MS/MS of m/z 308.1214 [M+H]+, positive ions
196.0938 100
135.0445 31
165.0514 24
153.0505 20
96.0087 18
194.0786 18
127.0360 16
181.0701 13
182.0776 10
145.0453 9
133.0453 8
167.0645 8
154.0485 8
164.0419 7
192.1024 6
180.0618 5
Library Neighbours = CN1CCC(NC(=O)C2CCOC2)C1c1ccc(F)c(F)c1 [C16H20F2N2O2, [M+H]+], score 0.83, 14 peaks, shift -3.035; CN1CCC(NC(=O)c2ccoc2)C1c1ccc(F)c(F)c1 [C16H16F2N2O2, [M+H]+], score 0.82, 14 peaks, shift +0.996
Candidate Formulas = C18H17N3S (-0.6 ppm), C8H15F2N9S (+0.7 ppm), C15H15F2N3O2 (+2.9 ppm), C9H18ClN7O3 (-6.0 ppm), C10H21F3NO4P (-6.2 ppm); 36 CHNOPSFCl formulas within 10 ppm
Formula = C15H15F2N3O2
Smiles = c1cc(C2C(NC(=O)c3ccon3)CCN2C)cc(F)c1F
Instrument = Bruker timsTOF Pro 2
Collision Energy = 40 eV
Ccs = 171.0
